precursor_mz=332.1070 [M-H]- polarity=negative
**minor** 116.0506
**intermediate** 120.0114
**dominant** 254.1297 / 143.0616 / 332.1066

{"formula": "C16H19N3O3S", "fragments": "254.1297 C15H16N3O-; 143.0616 C9H7N2-; 120.0114 C3H6NO2S-", "smiles": "n1cc(NC(=O)C2CCCN(S(C)(=O)=O)C2)cc2ccccc12", "instrument": "Bruker timsTOF Pro 2", "collision_energy": "stepped 20/40/60 eV", "ccs": "189.0"}
